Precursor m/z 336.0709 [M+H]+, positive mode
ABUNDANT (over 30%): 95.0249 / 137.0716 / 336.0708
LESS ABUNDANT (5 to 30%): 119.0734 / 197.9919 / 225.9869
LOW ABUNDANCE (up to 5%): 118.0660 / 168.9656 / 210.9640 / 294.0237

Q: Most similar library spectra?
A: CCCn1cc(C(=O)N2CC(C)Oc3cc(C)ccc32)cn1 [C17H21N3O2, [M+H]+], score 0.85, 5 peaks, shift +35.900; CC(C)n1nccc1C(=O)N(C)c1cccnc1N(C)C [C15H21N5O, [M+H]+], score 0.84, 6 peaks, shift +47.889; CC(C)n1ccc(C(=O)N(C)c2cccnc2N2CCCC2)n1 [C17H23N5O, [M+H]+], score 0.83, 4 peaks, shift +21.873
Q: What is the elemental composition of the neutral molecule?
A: C15H18BrN3O
Q: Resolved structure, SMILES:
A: CCCn1cc(C(=O)N(C)c2ccc(Br)cc2C)cn1
Q: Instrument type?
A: Bruker timsTOF Pro 2
Q: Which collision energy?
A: stepped 20/40/60 eV
Q: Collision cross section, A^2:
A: 167.9
